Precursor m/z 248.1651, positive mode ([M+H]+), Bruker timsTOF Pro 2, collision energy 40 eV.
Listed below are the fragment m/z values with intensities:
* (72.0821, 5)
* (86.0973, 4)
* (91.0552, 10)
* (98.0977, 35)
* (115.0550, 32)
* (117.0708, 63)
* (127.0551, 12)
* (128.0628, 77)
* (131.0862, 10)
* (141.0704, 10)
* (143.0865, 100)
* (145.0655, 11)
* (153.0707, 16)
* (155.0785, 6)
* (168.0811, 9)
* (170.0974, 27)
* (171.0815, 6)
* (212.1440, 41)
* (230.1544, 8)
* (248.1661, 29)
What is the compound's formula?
C15H21NO2
Identify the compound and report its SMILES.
CCCN1CCC(c2ccccc2C(=O)O)CC1
What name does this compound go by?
2-(1-propylpiperidin-4-yl)benzoic acid
